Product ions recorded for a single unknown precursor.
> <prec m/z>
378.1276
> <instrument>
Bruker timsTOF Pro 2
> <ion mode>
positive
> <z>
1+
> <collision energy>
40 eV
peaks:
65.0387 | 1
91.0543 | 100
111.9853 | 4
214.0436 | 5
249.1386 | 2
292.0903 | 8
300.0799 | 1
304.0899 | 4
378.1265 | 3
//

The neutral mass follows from [M+H]+ as 378.1276 - 1.0073 = 377.1203 Da.
Elemental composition C21H19N3O2S (+1.4 ppm, RDBE 14), picked from 118 formulas within 10 ppm.
Proposed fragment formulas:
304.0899 C18H14N3S+, loss of C3H6O2 (methyl acetate or propionic acid)
292.0903 C17H14N3S+, loss of C4H6O2
214.0436 C11H8N3S+, loss of C10H12O2
111.9853 C4H2NOS+, loss of C17H18N2O
91.0543 C7H7+, loss of C14H13N3O2S; benzyl/tropylium
Fragment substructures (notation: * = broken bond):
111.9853 *C(=O)c1cscn1
91.0543 *Cc1ccccc1
Candidate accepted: CC1CN(C(=O)c2cscn2)c2ccccc2N(Cc2ccccc2)C1=O, C21H19N3O2S.
